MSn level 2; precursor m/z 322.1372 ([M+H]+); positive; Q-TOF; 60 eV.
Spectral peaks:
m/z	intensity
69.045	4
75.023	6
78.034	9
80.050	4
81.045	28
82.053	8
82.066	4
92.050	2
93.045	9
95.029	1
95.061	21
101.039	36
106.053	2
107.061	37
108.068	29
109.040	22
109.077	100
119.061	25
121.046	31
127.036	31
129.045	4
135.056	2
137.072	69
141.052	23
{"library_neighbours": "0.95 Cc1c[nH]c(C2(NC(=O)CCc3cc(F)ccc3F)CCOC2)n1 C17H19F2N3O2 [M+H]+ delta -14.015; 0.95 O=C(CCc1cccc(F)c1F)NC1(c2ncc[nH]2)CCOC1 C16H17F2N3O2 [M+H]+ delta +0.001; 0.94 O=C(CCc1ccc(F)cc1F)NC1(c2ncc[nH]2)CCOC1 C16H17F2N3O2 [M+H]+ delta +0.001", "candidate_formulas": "C16H17F2N3O2 (+3.2 ppm), C10H19N5O7 (+4.6 ppm), C13H21ClF5N (+5.2 ppm); 40 CHNOPSFCl formulas within 10 ppm", "formula": "C16H17F2N3O2", "fragments": "127.036 C7H5F2+, 108.068 C6H8N2+, 107.061 C6H7N2+, 101.039 C8H5+, 81.045 C4H5N2+", "name": "3-(2,5-difluorophenyl)-N-[3-(1H-imidazol-2-yl)oxolan-3-yl]propanamide", "smiles": "O=C(CCc1cc(F)ccc1F)NC1(c2ncc[nH]2)CCOC1"}
